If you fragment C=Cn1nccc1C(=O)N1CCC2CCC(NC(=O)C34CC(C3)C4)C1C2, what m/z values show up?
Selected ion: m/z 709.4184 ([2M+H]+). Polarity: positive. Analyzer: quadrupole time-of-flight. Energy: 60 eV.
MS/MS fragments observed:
productMz <- c(107.083, 123.054, 355.214)
abundance <- c(14, 20, 100)
ann <- c(NA, "C6H7N2O+", "C20H27N4O2+")
CCS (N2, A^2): 276.8
